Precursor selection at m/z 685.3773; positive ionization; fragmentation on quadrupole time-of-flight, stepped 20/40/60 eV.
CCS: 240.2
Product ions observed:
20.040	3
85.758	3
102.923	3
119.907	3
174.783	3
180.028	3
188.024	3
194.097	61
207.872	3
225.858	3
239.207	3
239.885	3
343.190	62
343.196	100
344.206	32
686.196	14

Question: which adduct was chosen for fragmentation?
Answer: [2M+H]+
Question: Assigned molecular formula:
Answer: C19H23FN4O
Question: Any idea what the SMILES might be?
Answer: Fc1cccc(C2CN(Cc3nnc(C4CC4)n3C3CC3)CCO2)c1
